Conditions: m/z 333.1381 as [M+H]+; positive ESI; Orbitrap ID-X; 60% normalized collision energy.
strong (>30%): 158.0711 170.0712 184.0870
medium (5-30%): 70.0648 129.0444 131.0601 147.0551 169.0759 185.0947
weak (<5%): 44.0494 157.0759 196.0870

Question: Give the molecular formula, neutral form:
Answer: C16H20N4O2S
Question: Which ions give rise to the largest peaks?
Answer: 185.0947 C11H11N3+, 184.0870 C11H10N3+, 170.0712 C10H8N3+, 169.0759 C11H9N2+, 158.0711 C9H8N3+, 131.0601 C8H7N2+, 129.0444 C8H5N2+, 70.0648 C4H8N+
Question: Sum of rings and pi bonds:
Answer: 9
Question: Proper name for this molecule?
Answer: N-methyl-N-{[1-(quinoxalin-2-yl)azetidin-3-yl]methyl}cyclopropanesulfonamide
Question: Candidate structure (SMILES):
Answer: CN(CC1CN(c2cnc3ccccc3n2)C1)S(=O)(=O)C1CC1
